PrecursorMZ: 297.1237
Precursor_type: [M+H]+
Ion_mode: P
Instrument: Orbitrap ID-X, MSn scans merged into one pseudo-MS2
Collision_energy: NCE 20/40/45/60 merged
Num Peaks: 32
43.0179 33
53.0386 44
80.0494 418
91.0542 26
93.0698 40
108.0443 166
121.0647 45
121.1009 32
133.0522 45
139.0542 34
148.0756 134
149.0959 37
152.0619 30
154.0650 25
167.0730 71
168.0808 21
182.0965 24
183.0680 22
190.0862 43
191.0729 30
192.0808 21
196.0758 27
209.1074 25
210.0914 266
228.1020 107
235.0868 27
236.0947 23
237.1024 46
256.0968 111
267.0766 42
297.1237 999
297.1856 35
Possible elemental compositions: C17H16N2O3 (+1.1 ppm), C14H17FN2O4 (-2.7 ppm), C14H20ClF3O (+3.2 ppm); 17 CHNOPSFCl formulas within 5 ppm
Write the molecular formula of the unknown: C17H16N2O3
Signature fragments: 91.0542 = benzyl/tropylium
What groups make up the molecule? phenol, alcohol, benzene ring, pyridine
What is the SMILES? Cc1noc(C)c1-c1cc(O)cc(C(O)c2cccnc2)c1
Substance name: OXFBD04
